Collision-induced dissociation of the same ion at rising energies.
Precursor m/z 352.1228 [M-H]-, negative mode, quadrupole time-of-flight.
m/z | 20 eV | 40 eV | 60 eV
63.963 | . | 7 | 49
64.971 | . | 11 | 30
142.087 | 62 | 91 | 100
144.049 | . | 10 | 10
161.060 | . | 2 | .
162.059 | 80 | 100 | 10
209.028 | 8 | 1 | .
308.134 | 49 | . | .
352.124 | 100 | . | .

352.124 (C17H22NO5S-) is most intense at low collision energy but is overtaken by 142.087 (C7H12NO2-) at high collision energy.
Major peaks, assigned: 308.134 C16H22NO3S-, 162.059 C6H12NO2S-, 142.087 C7H12NO2-, 64.971 HO2S-, 63.963 O2S-
Top-ranked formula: C17H23NO5S
What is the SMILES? O=C(O)CC1CCCCN1S(=O)(=O)CCc1ccc2c(c1)CCO2
Identity: 2-{1-[2-(2,3-dihydro-1-benzofuran-5-yl)ethanesulfonyl]piperidin-2-yl}acetic acid
